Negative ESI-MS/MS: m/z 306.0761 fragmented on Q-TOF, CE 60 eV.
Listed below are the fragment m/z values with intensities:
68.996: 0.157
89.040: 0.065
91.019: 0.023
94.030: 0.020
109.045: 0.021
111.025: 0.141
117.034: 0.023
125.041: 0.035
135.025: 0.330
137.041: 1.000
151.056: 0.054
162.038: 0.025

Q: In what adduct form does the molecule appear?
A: [M-H]-
Q: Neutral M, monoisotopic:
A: 307.0832
Q: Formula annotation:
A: C13H13F4NO3
Q: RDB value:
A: 6
Q: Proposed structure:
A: C(=O)(NCC(C)(O)C(F)(F)F)C1Cc2cc(F)ccc2O1
Q: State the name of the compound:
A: 5-fluoro-N-(3,3,3-trifluoro-2-hydroxy-2-methylpropyl)-2,3-dihydro-1-benzofuran-2-carboxamide
